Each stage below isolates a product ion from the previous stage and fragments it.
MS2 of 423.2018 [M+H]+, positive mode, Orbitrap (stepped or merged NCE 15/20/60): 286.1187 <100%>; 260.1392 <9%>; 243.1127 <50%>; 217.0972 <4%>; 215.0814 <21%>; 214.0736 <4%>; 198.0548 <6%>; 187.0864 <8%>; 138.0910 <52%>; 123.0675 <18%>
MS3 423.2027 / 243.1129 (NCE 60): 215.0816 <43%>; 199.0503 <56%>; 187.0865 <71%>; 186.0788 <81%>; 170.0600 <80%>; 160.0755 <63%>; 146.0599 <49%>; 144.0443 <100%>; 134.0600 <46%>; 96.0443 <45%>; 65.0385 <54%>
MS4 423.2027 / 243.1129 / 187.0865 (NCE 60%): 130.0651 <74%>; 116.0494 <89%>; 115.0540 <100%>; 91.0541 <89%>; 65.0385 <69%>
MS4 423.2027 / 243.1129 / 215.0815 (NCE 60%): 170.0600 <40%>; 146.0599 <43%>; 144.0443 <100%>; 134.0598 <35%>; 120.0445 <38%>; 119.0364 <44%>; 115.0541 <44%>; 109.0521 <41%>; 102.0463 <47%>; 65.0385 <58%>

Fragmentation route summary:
C23H27N4O4+, minus C9H12N2O2 gives C14H15N2O2+, minus C3H4O gives C11H11N2O+
C23H27N4O4+, minus C9H12N2O2 gives C14H15N2O2+, minus C2H4 gives C12H11N2O2+
Question: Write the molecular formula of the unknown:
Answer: C23H26N4O4
Question: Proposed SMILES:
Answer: CCOc1ccc(-c2ccc(=O)n(CCNC(=O)Nc3cc(C)ccc3OC)n2)cc1
